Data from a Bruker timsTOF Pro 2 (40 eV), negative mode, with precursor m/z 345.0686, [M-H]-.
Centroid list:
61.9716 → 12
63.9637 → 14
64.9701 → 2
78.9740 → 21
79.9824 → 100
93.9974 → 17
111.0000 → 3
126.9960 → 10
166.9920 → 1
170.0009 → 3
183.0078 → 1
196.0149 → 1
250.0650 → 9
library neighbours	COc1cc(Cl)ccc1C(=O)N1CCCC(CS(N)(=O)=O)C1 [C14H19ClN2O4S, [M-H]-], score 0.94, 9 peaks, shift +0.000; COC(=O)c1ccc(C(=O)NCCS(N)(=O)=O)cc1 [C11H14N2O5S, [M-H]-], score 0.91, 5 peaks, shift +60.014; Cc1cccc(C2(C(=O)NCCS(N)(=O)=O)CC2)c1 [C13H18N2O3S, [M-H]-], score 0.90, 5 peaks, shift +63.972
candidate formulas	C13H11FN8OS (-0.5 ppm), C14H19ClN2O4S (+1.4 ppm), C11H16FN6O2PS (-5.3 ppm), C15H14N4O4S (+6.6 ppm), C9H16F6N2O3S (-7.8 ppm); 115 CHNOPSFCl formulas within 10 ppm
formula	C14H19ClN2O4S
fragments	93.9974 CH4NO2S-; 79.9824 H2NO2S-; 78.9740 HNO2S-; 63.9637 O2S-; 61.9716 NOS-
smiles	COc1ccc(Cl)cc1C(=O)N1CCCC(CS(N)(=O)=O)C1
name	[1-(5-chloro-2-methoxybenzoyl)piperidin-3-yl]methanesulfonamide
